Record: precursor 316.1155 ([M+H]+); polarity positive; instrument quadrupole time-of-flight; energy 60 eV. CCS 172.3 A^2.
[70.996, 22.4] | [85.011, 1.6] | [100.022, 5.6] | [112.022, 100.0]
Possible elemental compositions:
C12H21Cl2F2N3 (+0.5 ppm), C13H21N3O2S2 (+2.2 ppm), C10H20ClF2N5S (-4.4 ppm), C21H14FNO (+7.2 ppm); 47 CHNOPSFCl formulas within 10 ppm
Molecular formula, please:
C13H21N3O2S2
Assigned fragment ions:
112.022 C5H6NS+; 100.022 C4H6NS+; 70.996 C3H3S+
Neutral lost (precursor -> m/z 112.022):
C8H16N2O2S
Report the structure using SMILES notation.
Cc1ncc(CN2CCN(S(=O)(=O)CC3CC3)CC2)s1
